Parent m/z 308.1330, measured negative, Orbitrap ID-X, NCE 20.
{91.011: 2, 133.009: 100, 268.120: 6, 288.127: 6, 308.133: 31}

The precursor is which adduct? [M-H]-
Formula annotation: C14H17F2N5O
Structural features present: pyridine; pyrrolidine
What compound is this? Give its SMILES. N(Cc1cc(C)nc(N2CCCC2)c1)c1nnc(C(F)F)o1
